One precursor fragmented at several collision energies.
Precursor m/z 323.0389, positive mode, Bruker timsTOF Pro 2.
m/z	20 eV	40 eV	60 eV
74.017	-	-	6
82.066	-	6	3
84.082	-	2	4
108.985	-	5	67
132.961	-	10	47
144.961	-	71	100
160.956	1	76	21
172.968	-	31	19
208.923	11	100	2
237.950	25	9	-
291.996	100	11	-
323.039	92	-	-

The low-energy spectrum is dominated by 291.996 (C11H12Cl2NO2S+), the high-energy spectrum by 144.961 (C6H3Cl2+).
In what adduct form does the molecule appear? [M+H]+. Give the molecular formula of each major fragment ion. 291.996 C11H12Cl2NO2S+, 237.950 C7H6Cl2NO2S+, 208.923 C6H3Cl2O2S+, 144.961 C6H3Cl2+, 108.985 C6H2Cl+. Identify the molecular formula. C12H16Cl2N2O2S. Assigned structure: CNC1CCCN(S(=O)(=O)c2c(Cl)cccc2Cl)C1. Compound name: 1-(2,6-dichlorobenzenesulfonyl)-N-methylpiperidin-3-amine.
